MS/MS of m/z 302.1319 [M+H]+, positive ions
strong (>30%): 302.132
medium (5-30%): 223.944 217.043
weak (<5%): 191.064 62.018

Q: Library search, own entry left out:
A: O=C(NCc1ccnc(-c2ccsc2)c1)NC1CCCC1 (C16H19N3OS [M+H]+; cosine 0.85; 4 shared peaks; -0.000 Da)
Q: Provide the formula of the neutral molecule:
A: C16H19N3OS
Q: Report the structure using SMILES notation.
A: O=C(NCc1cncc(-c2cccs2)c1)NC1CCCC1
Q: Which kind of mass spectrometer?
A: Orbitrap ID-X
Q: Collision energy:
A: NCE 20%
